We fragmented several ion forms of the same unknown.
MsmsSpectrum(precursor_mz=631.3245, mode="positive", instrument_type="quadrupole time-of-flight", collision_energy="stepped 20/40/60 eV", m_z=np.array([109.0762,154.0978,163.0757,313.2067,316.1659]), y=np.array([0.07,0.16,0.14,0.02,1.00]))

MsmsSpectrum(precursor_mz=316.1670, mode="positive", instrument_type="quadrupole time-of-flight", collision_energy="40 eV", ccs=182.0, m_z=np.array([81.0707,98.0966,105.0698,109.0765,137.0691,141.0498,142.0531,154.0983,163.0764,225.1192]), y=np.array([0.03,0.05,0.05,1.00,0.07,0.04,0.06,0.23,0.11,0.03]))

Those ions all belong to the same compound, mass 315.1586 from 631.3245 as [2M+H]+, 315.1597 from 316.1670 as [M+H]+.
Proposed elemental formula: C17H21N3O3. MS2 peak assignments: from the [2M+H]+ precursor, 316.1659 C17H22N3O3+, 163.0757 C10H11O2+, 154.0978 C7H12N3O+, 109.0762 C6H9N2+. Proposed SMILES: Cc1n[nH]c(C)c1CC(=O)NC(C)(C)c1ccc2c(c1)OCO2. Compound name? N-[2-(1,3-dioxaindan-5-yl)propan-2-yl]-2-(3,5-dimethyl-1H-pyrazol-4-yl)acetamide.
